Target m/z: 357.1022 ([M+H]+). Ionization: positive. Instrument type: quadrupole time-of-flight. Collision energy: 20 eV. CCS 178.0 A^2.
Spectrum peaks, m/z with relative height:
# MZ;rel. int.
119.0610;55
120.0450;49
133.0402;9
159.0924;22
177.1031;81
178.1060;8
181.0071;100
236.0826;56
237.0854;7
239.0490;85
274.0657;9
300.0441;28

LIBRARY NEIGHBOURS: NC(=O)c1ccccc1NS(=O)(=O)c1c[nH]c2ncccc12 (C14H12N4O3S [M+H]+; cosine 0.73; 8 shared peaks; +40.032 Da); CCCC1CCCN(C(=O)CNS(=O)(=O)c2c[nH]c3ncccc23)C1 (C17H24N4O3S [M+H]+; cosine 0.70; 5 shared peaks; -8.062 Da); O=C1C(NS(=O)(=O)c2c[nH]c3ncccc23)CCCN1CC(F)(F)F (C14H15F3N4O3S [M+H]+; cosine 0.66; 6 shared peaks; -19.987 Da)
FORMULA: C17H16N4O3S
FRAGMENTS: 239.0490 C10H11N2O3S+; 181.0071 C7H5N2O2S+; 177.1031 C10H13N2O+
SMILES: C=CCNC(=O)c1ccccc1NS(=O)(=O)c1c[nH]c2ncccc12
NAME: N-(prop-2-en-1-yl)-2-{1H-pyrrolo[2,3-b]pyridine-3-sulfonamido}benzamide
